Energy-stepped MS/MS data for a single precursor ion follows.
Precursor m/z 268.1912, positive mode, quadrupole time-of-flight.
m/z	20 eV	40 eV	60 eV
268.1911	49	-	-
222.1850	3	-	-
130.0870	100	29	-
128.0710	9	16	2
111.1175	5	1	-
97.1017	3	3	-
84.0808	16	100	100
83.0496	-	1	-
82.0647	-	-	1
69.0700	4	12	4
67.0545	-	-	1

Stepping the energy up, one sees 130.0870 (C6H12NO2+) lose its lead to 84.0808 (C5H10N+).
What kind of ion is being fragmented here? [M+H-H2O]+
Formula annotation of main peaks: 130.0870 C6H12NO2+; 128.0710 C6H10NO2+; 84.0808 C5H10N+; 69.0700 C5H9+
Which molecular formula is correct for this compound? C15H27NO4
Which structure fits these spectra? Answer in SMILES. CCCC(O)(CCC)CC(=O)N1CCCCC1C(=O)O
